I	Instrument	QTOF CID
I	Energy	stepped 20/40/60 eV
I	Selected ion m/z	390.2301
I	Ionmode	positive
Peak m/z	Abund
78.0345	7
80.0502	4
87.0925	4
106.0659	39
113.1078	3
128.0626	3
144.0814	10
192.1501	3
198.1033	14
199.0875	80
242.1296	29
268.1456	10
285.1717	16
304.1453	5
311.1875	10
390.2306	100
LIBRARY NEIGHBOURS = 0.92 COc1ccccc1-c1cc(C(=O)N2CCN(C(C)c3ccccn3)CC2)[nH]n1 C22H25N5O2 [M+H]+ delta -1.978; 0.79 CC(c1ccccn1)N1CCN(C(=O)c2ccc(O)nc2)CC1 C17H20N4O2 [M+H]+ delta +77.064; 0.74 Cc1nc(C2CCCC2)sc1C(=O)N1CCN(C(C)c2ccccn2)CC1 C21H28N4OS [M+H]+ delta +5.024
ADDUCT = [M+H]+
FORMULA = C23H27N5O
FRAGMENTS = 311.1875 C18H23N4O+, 285.1717 C16H21N4O+, 268.1456 C16H18N3O+, 242.1296 C14H16N3O+, 199.0875 C12H11N2O+, 198.1033 C12H12N3+, 144.0814 C10H10N+, 106.0659 C7H8N+
SMILES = Cc1ccc(-c2cc(C(=O)N3CCN(C(C)c4ccccn4)CC3)[nH]n2)cc1C
